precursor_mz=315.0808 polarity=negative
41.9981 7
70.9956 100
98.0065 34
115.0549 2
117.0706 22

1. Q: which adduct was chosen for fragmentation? [M-H]-
2. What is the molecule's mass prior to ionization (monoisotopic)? 316.0882
3. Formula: C16H16N2O3S
4. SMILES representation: Cc1ncsc1C(=O)N1CC(C(=O)O)C(c2ccccc2)C1
5. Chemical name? (3S,4R)-1-(4-methyl-1,3-thiazole-5-carbonyl)-4-phenylpyrrolidine-3-carboxylic acid
6. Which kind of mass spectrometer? Orbitrap ID-X
7. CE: NCE 60%
